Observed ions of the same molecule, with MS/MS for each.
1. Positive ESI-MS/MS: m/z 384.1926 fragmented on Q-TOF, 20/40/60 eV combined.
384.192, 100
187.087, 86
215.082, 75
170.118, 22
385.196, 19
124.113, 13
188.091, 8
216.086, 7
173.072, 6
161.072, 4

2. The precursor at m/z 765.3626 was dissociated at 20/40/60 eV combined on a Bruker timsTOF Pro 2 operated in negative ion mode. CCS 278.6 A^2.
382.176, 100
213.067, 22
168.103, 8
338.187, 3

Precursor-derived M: 383.1853 from 384.1926 as [M+H]+; 383.1849 from 765.3626 as [2M-H]-.
formula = C21H25N3O4
fragments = from the [M+H]+ precursor, 215.082 C12H11N2O2+, 187.087 C11H11N2O+, 173.072 C10H9N2O+, 170.118 C9H16NO2+, 124.113 C8H14N+
smiles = C12CCCCC1CC(C(=O)O)N2C(=O)CCCc1nc2ccccc2c(=O)[nH]1
